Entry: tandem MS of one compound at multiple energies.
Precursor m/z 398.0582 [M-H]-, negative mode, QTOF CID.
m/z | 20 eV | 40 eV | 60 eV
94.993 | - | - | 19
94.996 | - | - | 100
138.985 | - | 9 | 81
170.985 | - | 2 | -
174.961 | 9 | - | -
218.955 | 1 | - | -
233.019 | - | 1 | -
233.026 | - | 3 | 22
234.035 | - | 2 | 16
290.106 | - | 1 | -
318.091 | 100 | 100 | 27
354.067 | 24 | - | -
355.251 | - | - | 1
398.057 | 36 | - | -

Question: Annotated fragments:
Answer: 354.067 C15H17ClN3O3S-; 318.091 C15H16N3O3S-; 234.035 C10H8N3O2S-; 138.985 C6H3O2S-
Question: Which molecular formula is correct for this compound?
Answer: C16H18ClN3O5S
Question: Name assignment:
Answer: 2-chloro-4-{[5-methyl-1-(oxan-4-yl)-1H-pyrazol-4-yl]sulfamoyl}benzoic acid
Question: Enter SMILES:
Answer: Cc1c(NS(=O)(=O)c2ccc(C(=O)O)c(Cl)c2)cnn1C1CCOCC1
